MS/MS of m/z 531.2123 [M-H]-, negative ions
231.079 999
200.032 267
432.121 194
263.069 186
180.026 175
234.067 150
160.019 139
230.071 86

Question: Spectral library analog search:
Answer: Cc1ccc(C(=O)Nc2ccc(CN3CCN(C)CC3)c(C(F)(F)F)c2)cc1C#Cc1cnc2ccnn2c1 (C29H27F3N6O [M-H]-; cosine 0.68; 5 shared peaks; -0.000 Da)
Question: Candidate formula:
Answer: C29H27F3N6O
Question: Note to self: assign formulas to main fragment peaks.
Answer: 263.069 C15H10F3O-; 230.071 C15H8N3-
Question: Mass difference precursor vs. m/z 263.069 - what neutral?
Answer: C14H16N6
Question: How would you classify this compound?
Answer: Anilides
Question: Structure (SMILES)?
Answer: Cc1ccc(C(=O)Nc2ccc(CN3CCN(C)CC3)c(C(F)(F)F)c2)cc1C#Cc1cnc2cccnn12
Question: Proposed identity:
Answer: Ponatinib
Question: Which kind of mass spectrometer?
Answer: Orbitrap ID-X
Question: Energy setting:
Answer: NCE 60%
